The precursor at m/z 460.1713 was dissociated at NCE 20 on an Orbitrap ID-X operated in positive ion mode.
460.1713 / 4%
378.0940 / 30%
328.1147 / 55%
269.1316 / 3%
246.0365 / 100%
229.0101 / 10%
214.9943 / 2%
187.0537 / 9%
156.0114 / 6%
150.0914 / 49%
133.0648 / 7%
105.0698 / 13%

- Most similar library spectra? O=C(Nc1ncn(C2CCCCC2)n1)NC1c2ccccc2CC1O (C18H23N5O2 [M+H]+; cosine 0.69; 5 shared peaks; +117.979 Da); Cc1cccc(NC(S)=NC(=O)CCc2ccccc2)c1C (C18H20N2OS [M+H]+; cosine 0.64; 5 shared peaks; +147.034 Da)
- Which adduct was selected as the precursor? [M+H]+
- MolecularFormula: C23H29N3O3S2
- Top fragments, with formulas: 378.0940 C17H20N3O3S2+, 328.1147 C14H22N3O2S2+, 246.0365 C8H12N3O2S2+, 229.0101 C8H9N2O2S2+, 187.0537 C7H11N2O2S+, 150.0914 C9H12NO+, 133.0648 C9H9O+, 105.0698 C8H9+
- Assigned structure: O=S(=O)(c1ccc(NC(=S)NC(=O)CCc2ccccc2)cc1)N(C)C1CCCCC1
- Compound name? N-({4-[cyclohexyl(methyl)sulfamoyl]phenyl}carbamothioyl)-3-phenylpropanamide
